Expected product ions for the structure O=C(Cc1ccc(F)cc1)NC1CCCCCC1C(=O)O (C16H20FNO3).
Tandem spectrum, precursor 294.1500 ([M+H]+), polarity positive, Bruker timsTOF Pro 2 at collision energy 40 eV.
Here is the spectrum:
67.0547;0.03
93.0702;0.08
95.0857;1.00
109.0450;0.32
123.0806;0.39
140.1075;0.09
154.0669;0.03
CCS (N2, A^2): 165.8
